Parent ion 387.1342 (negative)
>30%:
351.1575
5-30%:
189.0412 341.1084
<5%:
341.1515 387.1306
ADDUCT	[M+Cl]-
NEUTRAL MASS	352.1648
FORMULA	C18H20N6O2
FRAGMENTS	351.1575 C18H19N6O2-; 189.0412 C8H5N4O2-
GROUPS	urea; pyridine; piperidine; furan
SMILES	O=C(NCc1nc(-c2ccco2)n[nH]1)N1CCC(c2ccccn2)CC1
INSTRUMENT	Orbitrap ID-X
COLLISION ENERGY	NCE 15%
